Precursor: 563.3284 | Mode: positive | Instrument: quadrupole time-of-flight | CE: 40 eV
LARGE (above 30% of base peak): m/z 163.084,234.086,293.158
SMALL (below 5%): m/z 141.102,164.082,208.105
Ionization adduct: [2M+Na]+
Formula: C12H22N4O3
Fragment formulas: 293.158 C12H22N4NaO3+, 234.086 C9H13N3NaO3+, 163.084 C7H12N2NaO+
Structure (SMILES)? CC(C)NC(=O)NC(=O)C(C)N(C)C1CCNC1=O
Identified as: 1-{2-[methyl(2-oxopyrrolidin-3-yl)amino]propanoyl}-3-(propan-2-yl)urea
